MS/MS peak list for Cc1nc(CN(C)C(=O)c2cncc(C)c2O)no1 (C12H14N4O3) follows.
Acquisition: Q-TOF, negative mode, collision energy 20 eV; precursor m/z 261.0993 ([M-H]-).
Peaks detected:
Large (30-100%): 83.0259
Medium (5-30%): 126.0669, 165.0673, 205.0731, 219.0889, 261.1000
Small (0-5%): 151.0509, 190.0624, 192.0775
